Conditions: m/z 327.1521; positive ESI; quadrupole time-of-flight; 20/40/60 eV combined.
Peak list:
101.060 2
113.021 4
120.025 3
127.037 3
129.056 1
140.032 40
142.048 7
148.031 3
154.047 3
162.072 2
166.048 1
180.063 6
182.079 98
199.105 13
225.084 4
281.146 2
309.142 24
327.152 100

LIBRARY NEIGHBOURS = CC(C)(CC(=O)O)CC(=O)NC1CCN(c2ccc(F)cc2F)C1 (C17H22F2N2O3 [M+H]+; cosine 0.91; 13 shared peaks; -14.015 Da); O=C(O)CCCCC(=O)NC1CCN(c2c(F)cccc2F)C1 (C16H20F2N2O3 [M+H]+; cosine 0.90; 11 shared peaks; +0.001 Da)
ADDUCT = [M+H]+
NEUTRAL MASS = 326.1442
FORMULA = C16H20F2N2O3
NEUTRAL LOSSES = H2O (water) to 309.142
GROUPS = carboxylic acid, amide, aniline nitrogen, benzene ring, pyrrolidine, aryl fluoride
SMILES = c1c(F)ccc(N2CCC(NC(=O)CC(C)(C)C(=O)O)C2)c1F
